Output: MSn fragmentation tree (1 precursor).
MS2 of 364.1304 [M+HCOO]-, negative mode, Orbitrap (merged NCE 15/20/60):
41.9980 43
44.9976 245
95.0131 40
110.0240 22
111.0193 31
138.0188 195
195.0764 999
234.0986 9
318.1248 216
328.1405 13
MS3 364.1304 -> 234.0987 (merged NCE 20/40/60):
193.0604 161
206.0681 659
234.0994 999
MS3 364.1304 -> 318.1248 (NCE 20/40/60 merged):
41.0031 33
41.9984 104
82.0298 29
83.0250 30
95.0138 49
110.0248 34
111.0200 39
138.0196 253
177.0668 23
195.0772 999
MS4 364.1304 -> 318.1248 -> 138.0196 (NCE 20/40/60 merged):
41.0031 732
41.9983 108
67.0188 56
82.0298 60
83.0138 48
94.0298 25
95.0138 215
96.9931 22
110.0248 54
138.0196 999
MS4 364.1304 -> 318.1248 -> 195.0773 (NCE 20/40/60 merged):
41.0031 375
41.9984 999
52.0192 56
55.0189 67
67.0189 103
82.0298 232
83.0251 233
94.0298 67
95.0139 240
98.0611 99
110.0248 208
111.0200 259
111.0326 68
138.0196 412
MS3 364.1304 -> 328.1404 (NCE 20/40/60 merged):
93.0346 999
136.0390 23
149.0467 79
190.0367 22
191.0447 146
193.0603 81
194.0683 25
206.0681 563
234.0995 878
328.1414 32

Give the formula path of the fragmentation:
C17H19FN3O5- -(CH2O2)-> C16H17FN3O3- -(C10H13FN2)-> C6H4NO3-
C17H19FN3O5- -(CH2O2)-> C16H17FN3O3- -(C7H6FN)-> C9H11N2O3-
- what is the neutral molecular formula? C16H18FN3O3
- Putative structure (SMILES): O=C(NCC(=O)N1CCC1)C1CC(=O)N(c2ccc(F)cc2)C1
